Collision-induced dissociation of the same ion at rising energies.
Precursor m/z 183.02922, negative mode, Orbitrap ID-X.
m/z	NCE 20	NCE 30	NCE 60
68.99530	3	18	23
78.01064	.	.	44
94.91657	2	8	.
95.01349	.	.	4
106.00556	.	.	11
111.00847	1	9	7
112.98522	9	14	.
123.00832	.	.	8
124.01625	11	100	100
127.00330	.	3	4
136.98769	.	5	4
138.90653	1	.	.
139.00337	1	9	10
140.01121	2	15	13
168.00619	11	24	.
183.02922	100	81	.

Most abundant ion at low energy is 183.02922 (C8H7O5-); at high energy it is 124.01625 (C6H4O3-).
adduct: [M-H]-
fragments: 168.00619 C7H4O5-, 140.01121 C6H4O4-, 139.00337 C6H3O4-, 124.01625 C6H4O3-, 106.00556 C6H2O2-, 78.01064 C5H2O-
formula: C8H8O5
np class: Shikimates and Phenylpropanoids; Phenolic acids (C6-C1); Simple phenolic acids
smiles: COC(=O)c1cc(O)c(O)c(O)c1
name: Methyl gallate
